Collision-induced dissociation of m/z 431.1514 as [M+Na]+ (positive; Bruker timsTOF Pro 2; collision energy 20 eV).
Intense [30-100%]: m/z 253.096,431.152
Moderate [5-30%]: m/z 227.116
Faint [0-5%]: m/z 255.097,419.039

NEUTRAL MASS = 408.1620
PRECURSOR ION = C22H24N4NaO2S+
FORMULA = C22H24N4O2S
RDBE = 13
GROUPS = lactam; urea; benzene ring; thiazole
SMILES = CCc1ccc2nc(NC(=O)NCC3CC(=O)N(Cc4ccccc4)C3)sc2c1
